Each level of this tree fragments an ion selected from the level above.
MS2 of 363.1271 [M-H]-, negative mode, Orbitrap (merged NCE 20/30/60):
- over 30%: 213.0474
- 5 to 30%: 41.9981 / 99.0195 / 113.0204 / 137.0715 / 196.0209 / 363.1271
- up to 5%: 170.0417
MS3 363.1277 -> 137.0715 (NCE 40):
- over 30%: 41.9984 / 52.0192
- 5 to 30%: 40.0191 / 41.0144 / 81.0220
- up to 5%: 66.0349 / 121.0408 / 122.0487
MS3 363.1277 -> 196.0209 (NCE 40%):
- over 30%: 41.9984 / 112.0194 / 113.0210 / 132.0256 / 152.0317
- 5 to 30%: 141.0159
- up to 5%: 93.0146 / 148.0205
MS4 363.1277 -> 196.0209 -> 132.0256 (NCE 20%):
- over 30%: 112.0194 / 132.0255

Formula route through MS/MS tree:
C17H17F2N4O3- -(C10H8F2N2O2)-> C7H9N2O-
{"formula": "C17H18F2N4O3", "smiles": "Cc1noc(C2CCCN(C(=O)CNC(=O)c3ccc(F)c(F)c3)C2)n1"}
